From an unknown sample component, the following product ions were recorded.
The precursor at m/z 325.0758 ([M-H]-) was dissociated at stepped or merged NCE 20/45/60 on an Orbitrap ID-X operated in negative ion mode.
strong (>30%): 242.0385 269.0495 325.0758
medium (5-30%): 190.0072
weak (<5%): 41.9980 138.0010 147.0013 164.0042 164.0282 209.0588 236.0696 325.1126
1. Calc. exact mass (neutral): 326.0837
2. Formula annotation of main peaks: 269.0495 C13H9N4OS-, 190.0072 C8H4N3OS-, 164.0282 C7H6N3S-, 41.9980 CNO-
3. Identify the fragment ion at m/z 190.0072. C8H4N3OS-
4. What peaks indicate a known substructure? 41.9980 = cyanate
5. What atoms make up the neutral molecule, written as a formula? C16H14N4O2S
6. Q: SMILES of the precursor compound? CCC(=O)Nc1nc2ccc(NC(=O)c3cccnc3)cc2s1
7. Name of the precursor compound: N-[2-(propionylamino)-1,3-benzothiazol-6-yl]nicotinamide
